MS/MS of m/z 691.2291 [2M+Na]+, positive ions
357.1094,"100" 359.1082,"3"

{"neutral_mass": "334.1197", "formula": "C16H19ClN4O2", "precursor_ion": "C32H38Cl2N8NaO4+", "instrument": "Bruker timsTOF Pro 2", "collision_energy": "60 eV", "ccs": "268.0"}
